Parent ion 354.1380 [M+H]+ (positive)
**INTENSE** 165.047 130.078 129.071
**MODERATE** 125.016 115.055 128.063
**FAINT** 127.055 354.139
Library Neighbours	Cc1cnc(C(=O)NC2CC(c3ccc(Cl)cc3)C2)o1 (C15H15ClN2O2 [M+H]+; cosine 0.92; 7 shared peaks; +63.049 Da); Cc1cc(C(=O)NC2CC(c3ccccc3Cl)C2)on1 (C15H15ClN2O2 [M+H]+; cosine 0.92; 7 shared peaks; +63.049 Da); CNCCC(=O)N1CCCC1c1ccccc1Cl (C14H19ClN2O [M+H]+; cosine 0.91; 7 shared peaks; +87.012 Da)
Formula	C20H20ClN3O
Fragments	165.047 C10H10Cl+; 130.078 C10H10+; 129.071 C10H9+; 125.016 C7H6Cl+; 115.055 C9H7+
Diagnostic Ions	125.016 = chlorobenzyl
Groups	secondary amine; benzene ring; pyridine; pyrimidine; aryl chloride
Smiles	Cc1cccn2c(=O)cc(CNC(c3ccc(Cl)cc3)C3CC3)nc12
Instrument	Bruker timsTOF Pro 2
Collision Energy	20/40/60 eV combined
Ccs	176.9
